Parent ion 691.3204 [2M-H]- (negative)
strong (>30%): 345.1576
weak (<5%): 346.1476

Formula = C17H22N4O4
Instrument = Bruker timsTOF Pro 2
Collision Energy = 20 eV
Ccs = 268.6
